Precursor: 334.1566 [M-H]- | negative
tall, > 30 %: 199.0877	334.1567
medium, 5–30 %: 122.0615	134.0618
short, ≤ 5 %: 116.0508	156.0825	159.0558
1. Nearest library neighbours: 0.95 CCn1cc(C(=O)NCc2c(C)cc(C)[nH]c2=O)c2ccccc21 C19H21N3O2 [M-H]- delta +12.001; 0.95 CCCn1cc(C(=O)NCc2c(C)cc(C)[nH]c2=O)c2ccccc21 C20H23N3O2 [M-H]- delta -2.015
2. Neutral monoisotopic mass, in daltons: 335.1634
3. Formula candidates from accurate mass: C20H21N3O2 (+1.5 ppm), C15H22ClN7 (+4.0 ppm), C13H18FN9O (+6.1 ppm); 36 CHNOPSFCl formulas within 10 ppm
4. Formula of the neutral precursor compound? C20H21N3O2
5. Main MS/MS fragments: 199.0877 C12H11N2O-, 134.0618 C8H8NO-, 122.0615 C7H8NO-
6. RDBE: 12
7. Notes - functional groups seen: amide, benzene ring, pyridine, indole
8. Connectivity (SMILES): N(Cc1c(C)cc(C)[nH]c1=O)C(=O)c1cn(CC=C)c2ccccc12
9. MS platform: Bruker timsTOF Pro 2
10. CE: 20/40/60 eV combined
11. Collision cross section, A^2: 190.5
